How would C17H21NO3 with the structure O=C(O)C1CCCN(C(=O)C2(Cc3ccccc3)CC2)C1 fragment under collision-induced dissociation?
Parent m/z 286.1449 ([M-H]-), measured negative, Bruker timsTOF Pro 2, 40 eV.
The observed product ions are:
MZ <- c(131.0858, 242.1522, 181.0519)
intensity <- c(100, 71, 67)
label <- c("C10H11-", "C16H20NO-", "C12H7NO-")
CCS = 182.6
